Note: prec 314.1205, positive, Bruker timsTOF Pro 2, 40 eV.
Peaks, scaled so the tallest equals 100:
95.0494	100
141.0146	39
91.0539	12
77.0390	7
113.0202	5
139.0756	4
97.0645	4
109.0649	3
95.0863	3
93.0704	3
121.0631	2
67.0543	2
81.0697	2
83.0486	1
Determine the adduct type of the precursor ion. [M+H]+. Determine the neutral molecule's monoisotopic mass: 313.1126. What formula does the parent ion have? C15H18F2NO4+. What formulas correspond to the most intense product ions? 141.0146 C7H3F2O+, 113.0202 C6H3F2+, 95.0494 C6H7O+, 91.0539 C7H7+, 77.0390 C6H5+. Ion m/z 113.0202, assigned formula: C6H3F2+. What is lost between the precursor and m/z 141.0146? C8H15NO3. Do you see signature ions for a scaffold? 77.0390 = phenyl. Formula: C15H17F2NO4. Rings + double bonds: 7. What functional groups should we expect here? carboxylic acid, amide, benzene ring, aryl fluoride. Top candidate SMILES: O=C(NCC(C(=O)O)C1CCOCC1)c1cc(F)cc(F)c1.
